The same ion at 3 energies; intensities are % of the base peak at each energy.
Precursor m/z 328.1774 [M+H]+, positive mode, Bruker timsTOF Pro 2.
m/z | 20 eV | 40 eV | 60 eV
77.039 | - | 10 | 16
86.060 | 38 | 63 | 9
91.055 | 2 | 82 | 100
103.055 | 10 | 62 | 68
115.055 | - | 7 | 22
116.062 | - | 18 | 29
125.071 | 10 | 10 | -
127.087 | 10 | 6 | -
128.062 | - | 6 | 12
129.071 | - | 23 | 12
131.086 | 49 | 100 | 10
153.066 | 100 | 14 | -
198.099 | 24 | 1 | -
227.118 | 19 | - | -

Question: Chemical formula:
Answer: C17H21N5O2
Question: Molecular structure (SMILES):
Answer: CN(C)C(=O)Cn1cc(C(=O)NCC2(c3ccccc3)CC2)nn1
